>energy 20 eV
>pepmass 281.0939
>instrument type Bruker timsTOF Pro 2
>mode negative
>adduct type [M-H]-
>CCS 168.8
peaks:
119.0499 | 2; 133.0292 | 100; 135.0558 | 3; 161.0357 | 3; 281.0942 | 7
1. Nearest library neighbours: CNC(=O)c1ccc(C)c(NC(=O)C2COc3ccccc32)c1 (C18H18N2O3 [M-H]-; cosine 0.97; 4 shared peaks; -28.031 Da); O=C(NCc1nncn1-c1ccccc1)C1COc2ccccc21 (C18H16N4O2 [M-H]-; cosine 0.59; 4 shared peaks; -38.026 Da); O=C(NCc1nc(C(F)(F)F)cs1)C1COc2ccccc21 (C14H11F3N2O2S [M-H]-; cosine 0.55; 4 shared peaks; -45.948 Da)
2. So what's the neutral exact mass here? 282.1004
3. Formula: C16H14N2O3
4. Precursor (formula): C16H13N2O3-
5. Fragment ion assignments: 133.0292 C8H5O2-
6. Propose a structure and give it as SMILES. NC(=O)c1cccc(NC(=O)C2COc3ccccc32)c1
